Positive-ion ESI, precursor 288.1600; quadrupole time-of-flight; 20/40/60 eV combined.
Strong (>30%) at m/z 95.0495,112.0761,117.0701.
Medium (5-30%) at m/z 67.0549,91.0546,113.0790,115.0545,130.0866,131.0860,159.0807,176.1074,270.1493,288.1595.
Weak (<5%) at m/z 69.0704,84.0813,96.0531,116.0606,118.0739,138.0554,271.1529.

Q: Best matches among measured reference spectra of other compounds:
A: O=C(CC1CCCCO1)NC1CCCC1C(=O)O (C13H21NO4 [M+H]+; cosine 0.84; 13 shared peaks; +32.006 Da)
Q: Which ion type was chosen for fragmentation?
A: [M+H]+
Q: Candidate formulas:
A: C17H21NO3 (+2.0 ppm), C12H21F4NO2 (+6.6 ppm), C10H18FN7O2 (+7.4 ppm); 16 CHNOPSFCl formulas within 10 ppm
Q: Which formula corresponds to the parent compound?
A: C17H21NO3
Q: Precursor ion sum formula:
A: C17H22NO3+
Q: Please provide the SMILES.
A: C=CC(CC(=O)NC1CCCC1C(=O)O)c1ccccc1
